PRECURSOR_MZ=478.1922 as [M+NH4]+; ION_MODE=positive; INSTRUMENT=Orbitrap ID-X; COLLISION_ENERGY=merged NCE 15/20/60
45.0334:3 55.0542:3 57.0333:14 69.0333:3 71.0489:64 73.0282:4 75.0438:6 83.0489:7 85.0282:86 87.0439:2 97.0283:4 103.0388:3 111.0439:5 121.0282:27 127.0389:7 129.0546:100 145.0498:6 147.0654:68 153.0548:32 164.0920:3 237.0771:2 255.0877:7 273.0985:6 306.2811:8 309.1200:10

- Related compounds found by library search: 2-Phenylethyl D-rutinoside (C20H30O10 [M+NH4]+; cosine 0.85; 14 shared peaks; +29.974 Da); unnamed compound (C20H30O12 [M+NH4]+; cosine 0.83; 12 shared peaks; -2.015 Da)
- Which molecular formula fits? C20H28O12
- What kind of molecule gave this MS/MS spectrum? Organic oxygen compounds > Organooxygen compounds > Carbohydrates and carbohydrate conjugates
- Which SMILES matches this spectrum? COC(=O)c1ccccc1OC1OC(CO)C(O)C(O)C1OC1OC(C)C(O)C(O)C1O
